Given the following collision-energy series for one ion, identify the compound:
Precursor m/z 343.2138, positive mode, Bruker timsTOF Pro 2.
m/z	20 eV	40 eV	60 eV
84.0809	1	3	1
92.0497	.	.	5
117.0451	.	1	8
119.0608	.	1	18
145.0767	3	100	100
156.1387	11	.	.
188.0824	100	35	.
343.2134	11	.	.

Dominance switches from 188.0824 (C10H10N3O+) to 145.0767 (C9H9N2+) across the collision energy range.
Adduct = [M+H]+
Fragments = 188.0824 C10H10N3O+, 156.1387 C9H18NO+, 145.0767 C9H9N2+, 119.0608 C7H7N2+
Formula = C19H26N4O2
Smiles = Cc1cccc2nc(CNC(=O)N3CCC(OCC4CC4)CC3)cn12
